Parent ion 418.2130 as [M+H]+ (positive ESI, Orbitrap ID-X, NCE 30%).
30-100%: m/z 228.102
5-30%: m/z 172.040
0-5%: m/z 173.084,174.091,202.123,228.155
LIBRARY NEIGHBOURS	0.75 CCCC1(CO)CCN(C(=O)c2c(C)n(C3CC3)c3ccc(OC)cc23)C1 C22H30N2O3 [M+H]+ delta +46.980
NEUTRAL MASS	417.2052
CANDIDATE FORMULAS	C16H29FN7O3P (+0.9 ppm), C25H27N3O3 (+1.2 ppm), C22H34ClF2NS (-2.7 ppm); 49 CHNOPSFCl formulas within 5 ppm
FORMULA	C25H27N3O3
SMILES	CC(C)Cn1cc(C(=O)NCCc2c[nH]c3ccc(OC)cc23)c2ccccc2c1=O
